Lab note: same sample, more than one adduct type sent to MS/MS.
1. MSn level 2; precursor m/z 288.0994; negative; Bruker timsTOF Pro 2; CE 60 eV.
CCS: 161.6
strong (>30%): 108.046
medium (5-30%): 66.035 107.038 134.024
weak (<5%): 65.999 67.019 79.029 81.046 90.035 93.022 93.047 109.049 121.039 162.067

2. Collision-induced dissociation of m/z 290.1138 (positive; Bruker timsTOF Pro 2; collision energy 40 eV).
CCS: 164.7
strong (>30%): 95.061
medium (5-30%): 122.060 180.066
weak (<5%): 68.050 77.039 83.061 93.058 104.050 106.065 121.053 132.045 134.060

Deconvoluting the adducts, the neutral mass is 289.1067 from 288.0994 as [M-H]-, 289.1065 from 290.1138 as [M+H]+.
formula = C14H15N3O4
fragments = from the [M+H]+ precursor, 180.066 C9H10NO3+; 122.060 C7H8NO+; 95.061 C5H7N2+
smiles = C(=O)(Cn1cc(C)cn1)Nc1cccc(OCC(=O)O)c1
